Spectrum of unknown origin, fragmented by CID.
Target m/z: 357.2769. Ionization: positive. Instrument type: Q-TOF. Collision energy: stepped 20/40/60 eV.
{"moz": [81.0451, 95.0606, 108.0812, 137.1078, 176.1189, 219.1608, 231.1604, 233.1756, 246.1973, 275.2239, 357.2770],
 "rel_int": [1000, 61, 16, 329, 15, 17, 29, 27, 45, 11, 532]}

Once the [M+H]+ adduct is accounted for, M = 357.2769 - 1.0073 = 356.2696 Da.
Tolerance 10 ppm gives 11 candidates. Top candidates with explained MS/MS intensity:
C17H33FN6O -1.0 ppm, 91%
C20H32N6 +2.2 ppm, 100%
C19H37ClN4 -3.0 ppm, 91%
C19H36N2O4 +5.9 ppm, 94%
C17H36N6S -7.3 ppm, 91%
Formula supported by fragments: C20H32N6, +2.2 ppm, RDBE 8.
Candidate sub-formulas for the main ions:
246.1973 C15H24N3+, loss of C5H9N3
137.1078 C8H13N2+, loss of C12H20N4
95.0606 C5H7N2+, loss of C15H26N4
81.0451 C4H5N2+, loss of C16H28N4
Annotated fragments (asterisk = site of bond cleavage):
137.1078 *Cc1cnn(C(C)(C)C)c1
95.0606 *Cc1nccn1C
81.0451 *c1nccn1C
Answer: C20H32N6, Cn1ccnc1CN(Cc1cnn(C(C)(C)C)c1)C1CC12CCNCC2
